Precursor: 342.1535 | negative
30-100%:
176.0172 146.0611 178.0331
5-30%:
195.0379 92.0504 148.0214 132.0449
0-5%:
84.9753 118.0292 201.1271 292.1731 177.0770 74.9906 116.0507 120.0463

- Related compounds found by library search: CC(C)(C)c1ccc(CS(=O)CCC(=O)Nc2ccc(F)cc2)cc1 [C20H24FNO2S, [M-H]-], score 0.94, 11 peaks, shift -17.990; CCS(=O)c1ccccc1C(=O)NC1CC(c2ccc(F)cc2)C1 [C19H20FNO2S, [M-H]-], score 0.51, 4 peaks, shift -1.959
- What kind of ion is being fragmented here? [M-H]-
- Calculate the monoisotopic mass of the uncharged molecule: 343.1606
- Possible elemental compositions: C20H25NO2S (+0.5 ppm), C13H30NO5PS (+7.4 ppm), C13H25F3N3O2P (-8.4 ppm); 44 CHNOPSFCl formulas within 10 ppm
- Formula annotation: C20H25NO2S
- Write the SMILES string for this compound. CC(C)(C)c1ccc(CS(=O)CCC(=O)Nc2ccccc2)cc1
- Instrument: Bruker timsTOF Pro 2
- Energy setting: 40 eV
- CCS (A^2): 190.9
